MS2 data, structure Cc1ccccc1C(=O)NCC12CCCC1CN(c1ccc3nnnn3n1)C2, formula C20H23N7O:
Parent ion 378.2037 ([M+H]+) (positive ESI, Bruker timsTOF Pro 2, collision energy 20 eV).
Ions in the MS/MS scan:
30-100% at m/z 119.0499, 322.1922, 378.2046.
5-30% at m/z 175.1233, 187.1239, 257.1654.
